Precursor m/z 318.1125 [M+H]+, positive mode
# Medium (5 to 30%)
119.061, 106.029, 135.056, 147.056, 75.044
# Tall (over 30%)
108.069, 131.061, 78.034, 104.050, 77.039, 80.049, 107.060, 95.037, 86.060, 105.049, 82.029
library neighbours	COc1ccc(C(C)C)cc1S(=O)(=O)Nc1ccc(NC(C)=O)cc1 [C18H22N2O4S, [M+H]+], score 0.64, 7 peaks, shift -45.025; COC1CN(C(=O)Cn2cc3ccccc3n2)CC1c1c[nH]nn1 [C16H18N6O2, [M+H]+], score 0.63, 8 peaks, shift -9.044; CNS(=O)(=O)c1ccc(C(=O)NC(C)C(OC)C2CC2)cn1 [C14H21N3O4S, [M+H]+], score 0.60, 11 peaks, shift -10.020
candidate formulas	C12H19N3O5S (+2.2 ppm), C10H21F2N3O2S2 (+2.8 ppm), C11H24ClNO5S (-3.6 ppm), C15H24ClNS2 (+4.3 ppm), C11H20N5O2PS (-7.3 ppm); 54 CHNOPSFCl formulas within 10 ppm
formula	C12H19N3O5S
precursor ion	C12H20N3O5S+
smiles	CNS(=O)(=O)c1ccc(C(=O)NC(C)C(OC)OC)cn1
instrument	Bruker timsTOF Pro 2
collision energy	60 eV
ccs	178.5
